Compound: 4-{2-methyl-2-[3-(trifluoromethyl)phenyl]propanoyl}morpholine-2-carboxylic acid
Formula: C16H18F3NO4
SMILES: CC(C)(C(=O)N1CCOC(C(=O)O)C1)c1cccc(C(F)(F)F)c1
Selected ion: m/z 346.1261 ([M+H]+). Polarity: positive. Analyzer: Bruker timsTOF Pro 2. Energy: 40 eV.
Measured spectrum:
- large, > 30 %: 159.042,187.074
- medium, 5–30 %: 86.060
- small, ≤ 5 %: 132.066
Collision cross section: 168.5
